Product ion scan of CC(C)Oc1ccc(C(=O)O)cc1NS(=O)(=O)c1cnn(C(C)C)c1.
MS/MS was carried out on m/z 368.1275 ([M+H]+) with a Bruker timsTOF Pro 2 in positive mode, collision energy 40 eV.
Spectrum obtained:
[80.051 0.02]  [108.045 0.08]  [130.992 0.18]  [134.025 0.02]
[135.033 0.06]  [136.040 0.45]  [153.043 1.00]  [173.038 0.07]
[197.986 0.03]  [266.023 0.02]
